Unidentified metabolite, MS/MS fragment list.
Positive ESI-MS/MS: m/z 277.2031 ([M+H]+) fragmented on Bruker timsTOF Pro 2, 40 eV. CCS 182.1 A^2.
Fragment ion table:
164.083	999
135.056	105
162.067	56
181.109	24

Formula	C15H24N4O
Smiles	CC1CCC(NC(=O)c2cc(C3CCNC3)n[nH]2)CC1
